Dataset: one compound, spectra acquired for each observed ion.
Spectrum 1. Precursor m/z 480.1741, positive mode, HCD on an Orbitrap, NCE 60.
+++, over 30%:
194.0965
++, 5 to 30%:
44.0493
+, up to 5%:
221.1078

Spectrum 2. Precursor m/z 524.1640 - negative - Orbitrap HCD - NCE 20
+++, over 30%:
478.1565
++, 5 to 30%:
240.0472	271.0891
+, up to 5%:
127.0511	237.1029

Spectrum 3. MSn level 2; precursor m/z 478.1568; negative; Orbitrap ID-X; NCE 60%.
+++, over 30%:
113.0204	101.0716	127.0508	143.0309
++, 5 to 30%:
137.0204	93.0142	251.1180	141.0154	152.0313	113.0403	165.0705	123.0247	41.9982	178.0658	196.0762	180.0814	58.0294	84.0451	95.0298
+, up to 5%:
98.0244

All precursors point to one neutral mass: 479.1668 from 480.1741 as [M+H]+, 479.1658 from 524.1640 as [M+HCOO]-, 479.1641 from 478.1568 as [M-H]-.
{"formula": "C26H23F2N3O4", "fragments": "from the [M+HCOO]- precursor, 478.1565 C26H22F2N3O4-, 240.0472 C11H8F2NO3-, 127.0511 C5H7N2O2-", "smiles": "CC(NC(=O)C(O)c1cc(F)cc(F)c1)C(=O)NC1C(=O)N(C)c2ccccc2-c2ccccc21"}
